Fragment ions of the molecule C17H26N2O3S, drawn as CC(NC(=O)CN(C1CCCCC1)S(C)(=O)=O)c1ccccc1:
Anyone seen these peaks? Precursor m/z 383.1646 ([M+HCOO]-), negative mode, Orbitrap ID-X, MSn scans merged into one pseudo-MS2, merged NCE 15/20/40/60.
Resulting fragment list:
# Big peaks (>30%)
44.9976; 78.9856; 337.1589
# Mid-size peaks (5-30%)
63.9619; 259.1813
